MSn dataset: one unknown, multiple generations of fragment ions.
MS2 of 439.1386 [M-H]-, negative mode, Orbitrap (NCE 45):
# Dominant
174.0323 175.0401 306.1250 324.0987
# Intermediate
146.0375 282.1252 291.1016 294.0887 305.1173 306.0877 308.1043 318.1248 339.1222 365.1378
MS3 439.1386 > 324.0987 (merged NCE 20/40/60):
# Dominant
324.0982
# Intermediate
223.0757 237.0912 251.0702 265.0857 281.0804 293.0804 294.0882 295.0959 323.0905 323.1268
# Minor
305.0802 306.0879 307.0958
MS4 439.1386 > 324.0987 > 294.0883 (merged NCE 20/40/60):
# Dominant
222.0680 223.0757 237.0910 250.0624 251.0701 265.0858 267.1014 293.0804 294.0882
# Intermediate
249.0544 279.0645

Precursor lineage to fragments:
C24H23O8- -(C5H7O3)-> C19H16O5- -(CH2O)-> C18H14O4-
Which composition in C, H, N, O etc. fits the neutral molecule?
C24H24O8
Identify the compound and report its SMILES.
CC=C(C)c1cc(OC)c(C)c2c1Oc1c(CO)c(O)cc(C(C)=CC(=O)O)c1C(=O)O2
Name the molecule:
Auranticin A
